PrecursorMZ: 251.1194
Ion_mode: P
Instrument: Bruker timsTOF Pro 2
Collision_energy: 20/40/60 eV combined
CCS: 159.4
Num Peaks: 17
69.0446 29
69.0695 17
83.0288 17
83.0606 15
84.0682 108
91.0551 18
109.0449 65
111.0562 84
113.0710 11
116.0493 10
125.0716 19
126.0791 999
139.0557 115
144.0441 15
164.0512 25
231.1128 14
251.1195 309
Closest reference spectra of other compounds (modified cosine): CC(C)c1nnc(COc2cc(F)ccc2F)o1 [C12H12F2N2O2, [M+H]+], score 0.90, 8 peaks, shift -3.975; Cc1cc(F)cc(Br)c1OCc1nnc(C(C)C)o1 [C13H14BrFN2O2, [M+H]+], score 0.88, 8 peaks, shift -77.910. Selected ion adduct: [M+H]+. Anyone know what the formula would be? C13H15FN2O2. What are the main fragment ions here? 139.0557 C8H8FO+, 126.0791 C6H10N2O+, 109.0449 C7H6F+, 84.0682 C4H8N2+. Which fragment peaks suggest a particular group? 109.0449 = fluorobenzyl. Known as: 2-[(4-fluoro-2-methylphenoxy)methyl]-5-(propan-2-yl)-1,3,4-oxadiazole. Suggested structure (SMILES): C(C)(C)c1nnc(COc2ccc(F)cc2C)o1.
